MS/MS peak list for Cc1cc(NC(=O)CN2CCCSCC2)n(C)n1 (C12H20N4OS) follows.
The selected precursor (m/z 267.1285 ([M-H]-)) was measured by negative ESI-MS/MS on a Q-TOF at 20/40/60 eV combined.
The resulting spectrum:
{"m_z": [82.030,95.049,108.057,110.072,150.067,193.110,195.125,207.125,221.142,233.141,267.129], "int": [3,13,4,25,3,7,46,2,5,58,100]}
CCS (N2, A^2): 167.7
